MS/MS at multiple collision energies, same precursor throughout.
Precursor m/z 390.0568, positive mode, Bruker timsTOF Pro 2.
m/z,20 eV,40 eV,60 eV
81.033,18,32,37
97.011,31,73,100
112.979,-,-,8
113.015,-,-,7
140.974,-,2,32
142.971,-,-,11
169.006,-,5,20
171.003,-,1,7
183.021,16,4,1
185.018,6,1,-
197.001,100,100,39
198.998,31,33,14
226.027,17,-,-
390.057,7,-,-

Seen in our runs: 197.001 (C9H6ClO3+) tops the low-energy scan, 97.011 (C5H5S+) tops the high-energy scan.
Adduct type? [M+H]+. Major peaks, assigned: 226.027 C10H9ClNO3+, 197.001 C9H6ClO3+, 183.021 C9H8ClO2+, 169.006 C8H6ClO2+, 140.974 C6H2ClO2+, 97.011 C5H5S+, 81.033 C5H5O+. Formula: C19H16ClNO4S. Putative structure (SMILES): O=C(c1cc(Cl)c2c(c1)OCCO2)N(Cc1ccco1)Cc1cccs1. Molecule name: 8-chloro-N-[(furan-2-yl)methyl]-N-[(thiophen-2-yl)methyl]-2,3-dihydro-1,4-benzodioxine-6-carboxamide.
